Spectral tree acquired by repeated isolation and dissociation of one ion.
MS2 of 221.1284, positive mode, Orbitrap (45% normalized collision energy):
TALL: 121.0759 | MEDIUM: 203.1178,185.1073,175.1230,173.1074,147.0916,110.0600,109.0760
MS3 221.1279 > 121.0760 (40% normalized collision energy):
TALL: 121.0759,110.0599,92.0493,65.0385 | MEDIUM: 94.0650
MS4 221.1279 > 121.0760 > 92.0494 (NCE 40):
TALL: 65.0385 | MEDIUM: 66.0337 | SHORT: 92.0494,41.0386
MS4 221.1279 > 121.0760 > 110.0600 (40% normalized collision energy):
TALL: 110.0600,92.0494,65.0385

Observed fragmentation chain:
C12H17N2O2+ -(C5H8O2)-> C7H9N2+ -(CH3N)-> C6H6N+
Question: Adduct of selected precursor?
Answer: [M+H]+
Question: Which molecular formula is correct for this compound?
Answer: C12H16N2O2
Question: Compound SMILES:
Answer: Cc1ccc(N2CCC(C(=O)O)CC2)nc1
